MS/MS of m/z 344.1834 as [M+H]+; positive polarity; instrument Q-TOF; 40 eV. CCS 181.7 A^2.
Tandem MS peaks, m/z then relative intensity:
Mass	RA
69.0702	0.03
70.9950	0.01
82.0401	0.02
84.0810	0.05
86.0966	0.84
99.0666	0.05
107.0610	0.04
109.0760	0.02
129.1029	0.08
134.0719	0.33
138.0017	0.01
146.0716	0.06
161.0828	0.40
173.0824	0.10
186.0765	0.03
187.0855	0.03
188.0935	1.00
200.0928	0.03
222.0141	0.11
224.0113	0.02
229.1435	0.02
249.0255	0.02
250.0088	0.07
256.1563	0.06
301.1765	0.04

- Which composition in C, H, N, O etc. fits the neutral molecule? C16H21N7O2
- List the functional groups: urea; pyrazole; pyrimidine
- In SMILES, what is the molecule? CCCCC(NC(N)=O)c1nc(-c2cnn3c(C)cc(C)nc23)no1
- Known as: [1-(3-{5,7-dimethylpyrazolo[1,5-a]pyrimidin-3-yl}-1,2,4-oxadiazol-5-yl)pentyl]urea
